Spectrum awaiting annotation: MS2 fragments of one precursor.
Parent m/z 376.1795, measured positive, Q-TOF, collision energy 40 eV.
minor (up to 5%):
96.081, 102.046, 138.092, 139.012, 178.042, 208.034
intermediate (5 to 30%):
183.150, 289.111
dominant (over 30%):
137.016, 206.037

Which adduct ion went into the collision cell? [M+H]+. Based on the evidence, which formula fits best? C20H26ClN3O2. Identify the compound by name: 2-(1-{[5-(4-chlorophenyl)-4-methyl-1,3-oxazol-2-yl]methyl}piperidin-2-yl)-N-ethylacetamide. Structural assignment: CCNC(=O)CC1CCCCN1Cc1nc(C)c(-c2ccc(Cl)cc2)o1.
